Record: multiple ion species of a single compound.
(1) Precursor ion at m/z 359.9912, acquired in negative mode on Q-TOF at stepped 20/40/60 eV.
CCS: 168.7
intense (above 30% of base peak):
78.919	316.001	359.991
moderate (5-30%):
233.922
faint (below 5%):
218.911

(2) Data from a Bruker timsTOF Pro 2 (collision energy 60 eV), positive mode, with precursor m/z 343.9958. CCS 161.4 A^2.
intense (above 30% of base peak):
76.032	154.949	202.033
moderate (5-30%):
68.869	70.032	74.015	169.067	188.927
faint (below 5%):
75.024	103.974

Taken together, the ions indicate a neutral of 360.9985 from 359.9912 as [M-H]-; 360.9991 from 343.9958 as [M+H-H2O]+.
Formula: C13H16BrNO4S
Fragments: from the [M+H-H2O]+ precursor, 202.033 C11H8NOS+; 154.949 C6H4Br+; 76.032 C6H4+; 75.024 C6H3+; 74.015 C6H2+
Smiles: O=C(O)CCC1CCCN1S(=O)(=O)c1ccccc1Br
